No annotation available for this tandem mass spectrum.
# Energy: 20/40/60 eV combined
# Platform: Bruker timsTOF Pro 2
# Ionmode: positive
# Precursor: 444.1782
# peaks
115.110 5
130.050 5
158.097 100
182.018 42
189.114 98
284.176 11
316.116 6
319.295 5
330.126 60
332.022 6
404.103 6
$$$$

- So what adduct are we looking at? [M+K]+
- Best-fit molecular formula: C23H27N5O2
- Structural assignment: Cc1cc(CNc2ccc(C(=O)N3CC(C)OC(C)C3)cc2)ccc1-n1cncn1
